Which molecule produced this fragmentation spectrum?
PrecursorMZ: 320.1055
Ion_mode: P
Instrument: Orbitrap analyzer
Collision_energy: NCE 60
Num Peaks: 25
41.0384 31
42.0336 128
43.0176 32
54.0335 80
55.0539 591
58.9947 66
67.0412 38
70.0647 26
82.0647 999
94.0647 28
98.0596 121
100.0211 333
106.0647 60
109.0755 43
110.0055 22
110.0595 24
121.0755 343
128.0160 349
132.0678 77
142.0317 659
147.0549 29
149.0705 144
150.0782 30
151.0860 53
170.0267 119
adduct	[M+H]+
formula	C15H17N3O3S
smiles	CC(=O)Nc1ccc(NC(=O)CSc2nc(C)c(C)o2)cc1
